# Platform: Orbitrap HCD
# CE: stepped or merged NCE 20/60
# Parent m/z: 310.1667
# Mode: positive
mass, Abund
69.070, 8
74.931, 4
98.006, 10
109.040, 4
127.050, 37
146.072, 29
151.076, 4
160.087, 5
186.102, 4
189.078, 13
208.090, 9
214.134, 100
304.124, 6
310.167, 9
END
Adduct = [M+H]+
Formula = C17H19N5O
Smiles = C1CN(c2nc(C)ccc2C#N)CCC1COc1ncccn1
